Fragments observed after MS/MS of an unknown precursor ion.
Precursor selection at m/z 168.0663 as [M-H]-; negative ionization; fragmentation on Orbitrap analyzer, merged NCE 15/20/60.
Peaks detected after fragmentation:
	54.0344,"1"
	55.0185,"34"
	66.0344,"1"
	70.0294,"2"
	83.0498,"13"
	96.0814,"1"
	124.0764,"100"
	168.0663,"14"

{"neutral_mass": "169.0739", "precursor_ion": "C8H10NO3-", "fragments": "124.0764 C7H10NO-", "neutral_losses": "CO2 (carbon dioxide) to 124.0764", "formula": "C8H11NO3", "rdbe": "4", "groups": "carboxylic acid", "smiles": "Cc1nc(C(C)C)oc1C(=O)O"}
